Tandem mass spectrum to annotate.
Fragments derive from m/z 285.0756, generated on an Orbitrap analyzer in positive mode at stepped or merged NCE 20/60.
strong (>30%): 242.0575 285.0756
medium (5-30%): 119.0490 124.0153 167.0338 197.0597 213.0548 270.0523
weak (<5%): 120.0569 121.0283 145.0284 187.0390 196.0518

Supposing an [M+H]+ ion, M works out to 285.0756 - 1.0073 = 284.0683 Da.
Candidate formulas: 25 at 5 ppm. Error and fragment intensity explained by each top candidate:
C16H12O5 -0.5 ppm, 100%
C7H14FN4O5P -0.9 ppm, 98%
C10H13N4O4P +3.1 ppm, 94%
Formula C16H12O5 matches the most product ion signal (-0.5 ppm, 11 rings plus double bonds).
Peak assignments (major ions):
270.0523 C15H10O5+, loss of a methyl radical (CH3)
242.0575 C14H10O4+, loss of C2H3O
119.0490 C8H7O+, loss of C8H6O4
Structural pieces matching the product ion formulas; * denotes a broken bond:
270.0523 *Oc1cc(O)c2c(=O)cc(-c3ccc(O)cc3)oc2c1
Biosynthetic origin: Shikimates and Phenylpropanoids > Flavonoids
The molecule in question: Genkwanin (C16H12O5), SMILES O=c1cc(-c2ccc(O)cc2)oc2cc(OC)cc(O)c12.
